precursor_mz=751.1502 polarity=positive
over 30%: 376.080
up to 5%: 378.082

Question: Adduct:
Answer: [2M+H]+
Question: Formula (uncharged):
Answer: C14H18FN3O4S2
Question: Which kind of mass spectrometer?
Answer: Bruker timsTOF Pro 2
Question: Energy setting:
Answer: 20 eV
Question: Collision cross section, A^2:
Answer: 258.4
